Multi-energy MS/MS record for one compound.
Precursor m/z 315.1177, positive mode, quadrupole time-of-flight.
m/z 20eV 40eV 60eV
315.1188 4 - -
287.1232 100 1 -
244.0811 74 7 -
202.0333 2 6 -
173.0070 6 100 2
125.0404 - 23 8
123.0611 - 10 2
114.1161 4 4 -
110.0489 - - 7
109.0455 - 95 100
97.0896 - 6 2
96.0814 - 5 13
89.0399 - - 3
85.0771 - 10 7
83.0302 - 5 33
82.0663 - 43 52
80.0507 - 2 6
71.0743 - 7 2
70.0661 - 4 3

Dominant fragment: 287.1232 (C13H20FN2O2S+) at low energy, 109.0455 (C7H6F+) at high energy.
Q: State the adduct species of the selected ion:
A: [M+H]+
Q: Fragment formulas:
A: 287.1232 C13H20FN2O2S+; 244.0811 C11H15FNO2S+; 173.0070 C7H6FO2S+; 109.0455 C7H6F+; 96.0814 C6H10N+; 85.0771 C4H9N2+; 82.0663 C5H8N+
Q: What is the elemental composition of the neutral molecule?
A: C14H19FN2O3S
Q: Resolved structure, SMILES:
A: CCC1C(=O)NCCCN1S(=O)(=O)c1c(C)cccc1F
